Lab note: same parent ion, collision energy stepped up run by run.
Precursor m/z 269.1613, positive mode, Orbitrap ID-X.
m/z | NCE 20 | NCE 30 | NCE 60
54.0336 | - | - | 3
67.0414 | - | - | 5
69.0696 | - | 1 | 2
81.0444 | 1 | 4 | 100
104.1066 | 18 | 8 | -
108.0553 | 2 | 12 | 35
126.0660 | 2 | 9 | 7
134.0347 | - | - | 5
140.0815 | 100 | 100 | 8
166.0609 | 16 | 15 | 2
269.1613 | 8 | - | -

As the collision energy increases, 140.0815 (C6H10N3O+) gives way to 81.0444 (C4H5N2+) as the dominant ion.
Adduct: [M+H]+
Fragments: 166.0609 C7H8N3O2+; 140.0815 C6H10N3O+; 108.0553 C5H6N3+; 104.1066 C5H14NO+; 81.0444 C4H5N2+
Formula: C12H20N4O3
Smiles: COCc1ccnc(NC(=O)NC(CO)C(C)C)n1
